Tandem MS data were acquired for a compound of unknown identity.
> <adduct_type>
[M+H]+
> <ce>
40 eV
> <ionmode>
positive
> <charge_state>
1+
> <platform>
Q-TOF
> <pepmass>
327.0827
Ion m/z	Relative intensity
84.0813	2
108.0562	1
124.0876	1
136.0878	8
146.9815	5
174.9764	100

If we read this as [M+H]+, the neutral should be 327.0827 - 1.0073 = 326.0754 Da.
Mass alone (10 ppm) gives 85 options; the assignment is C14H13ClF2N4O, error +2.5 ppm, RDBE 9.
Annotated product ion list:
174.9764 C7H2ClF2O+, loss of C7H12N4
146.9815 C6H2ClF2+, loss of C8H12N4O
Cleavage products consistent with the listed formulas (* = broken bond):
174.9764 *C(=O)c1ccc(F)c(Cl)c1F
146.9815 *c1ccc(F)c(Cl)c1F
The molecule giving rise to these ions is O=C(c1ccc(F)c(Cl)c1F)N1CCCCC1c1nc[nH]n1 (C14H13ClF2N4O).
